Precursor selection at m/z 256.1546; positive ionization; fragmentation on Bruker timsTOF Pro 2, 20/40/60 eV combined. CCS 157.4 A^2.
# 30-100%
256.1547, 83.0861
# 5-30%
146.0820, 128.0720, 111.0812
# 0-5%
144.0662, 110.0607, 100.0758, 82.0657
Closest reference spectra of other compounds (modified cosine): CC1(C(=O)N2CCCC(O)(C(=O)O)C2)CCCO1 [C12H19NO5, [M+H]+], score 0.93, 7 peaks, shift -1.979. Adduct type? [M+H]+. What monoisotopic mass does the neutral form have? 255.1471. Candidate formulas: C13H21NO4 (+1.0 ppm), C11H23F2NOS (+1.9 ppm), C14H17N5 (-4.2 ppm), C7H22N5O3P (+5.1 ppm), C14H22FNS (+6.4 ppm); 8 CHNOPSFCl formulas within 10 ppm. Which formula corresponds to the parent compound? C13H21NO4. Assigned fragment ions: 146.0820 C6H12NO3+, 128.0720 C6H10NO2+, 83.0861 C6H11+. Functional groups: carboxylic acid; amide; alcohol; piperidine. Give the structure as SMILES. CC1(C(=O)N2CCC(O)(C(=O)O)CC2)CCCC1. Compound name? 4-hydroxy-1-(1-methylcyclopentanecarbonyl)piperidine-4-carboxylic acid.
